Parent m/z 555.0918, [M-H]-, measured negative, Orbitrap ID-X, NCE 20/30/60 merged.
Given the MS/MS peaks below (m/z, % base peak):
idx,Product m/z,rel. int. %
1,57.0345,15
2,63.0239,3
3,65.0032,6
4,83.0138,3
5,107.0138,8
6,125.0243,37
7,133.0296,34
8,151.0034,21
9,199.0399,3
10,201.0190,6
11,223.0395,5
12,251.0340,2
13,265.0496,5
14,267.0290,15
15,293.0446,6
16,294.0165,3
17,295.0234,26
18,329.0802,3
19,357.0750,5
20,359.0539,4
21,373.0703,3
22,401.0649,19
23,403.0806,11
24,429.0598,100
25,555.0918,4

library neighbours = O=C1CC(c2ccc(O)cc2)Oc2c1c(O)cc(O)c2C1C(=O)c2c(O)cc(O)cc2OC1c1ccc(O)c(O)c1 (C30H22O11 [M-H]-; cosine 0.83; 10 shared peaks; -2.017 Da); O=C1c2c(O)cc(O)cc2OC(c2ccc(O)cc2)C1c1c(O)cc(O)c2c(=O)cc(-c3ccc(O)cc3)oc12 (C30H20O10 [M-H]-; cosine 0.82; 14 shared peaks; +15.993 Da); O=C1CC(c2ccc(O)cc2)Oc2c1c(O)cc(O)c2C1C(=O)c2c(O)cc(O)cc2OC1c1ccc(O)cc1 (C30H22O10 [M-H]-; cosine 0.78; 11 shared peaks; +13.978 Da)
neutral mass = 556.1006
formula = C30H20O11
class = Phenylpropanoids and polyketides > Flavonoids > Biflavonoids and polyflavonoids
smiles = O=C1c2c(O)cc(O)cc2OC(c2ccc(O)c(O)c2)C1c1c(O)cc(O)c2c(=O)cc(-c3ccc(O)cc3)oc12
name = 3'-Hydroxy-Volkensiflavon
reported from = Garcinia nervosa
